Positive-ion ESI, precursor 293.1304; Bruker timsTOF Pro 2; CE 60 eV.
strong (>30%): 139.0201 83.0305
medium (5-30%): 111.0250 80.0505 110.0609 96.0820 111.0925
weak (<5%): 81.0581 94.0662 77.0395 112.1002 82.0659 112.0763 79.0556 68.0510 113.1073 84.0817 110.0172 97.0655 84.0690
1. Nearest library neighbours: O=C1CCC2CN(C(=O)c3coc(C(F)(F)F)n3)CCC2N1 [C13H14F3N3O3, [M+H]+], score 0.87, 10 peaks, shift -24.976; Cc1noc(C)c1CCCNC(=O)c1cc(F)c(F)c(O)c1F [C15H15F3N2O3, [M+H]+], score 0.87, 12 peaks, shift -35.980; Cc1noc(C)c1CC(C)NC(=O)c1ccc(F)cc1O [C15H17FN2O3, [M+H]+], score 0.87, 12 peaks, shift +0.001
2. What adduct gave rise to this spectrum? [M+H]+
3. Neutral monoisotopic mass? 292.1223
4. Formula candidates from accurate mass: C15H17FN2O3 (+2.7 ppm), C13H19F3N2S (+3.5 ppm), C9H19F3N2O5 (-5.1 ppm); 31 CHNOPSFCl formulas within 10 ppm
5. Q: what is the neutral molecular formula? C15H17FN2O3
6. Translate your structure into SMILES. Cc1noc(C)c1CCCNC(=O)c1c(O)cccc1F
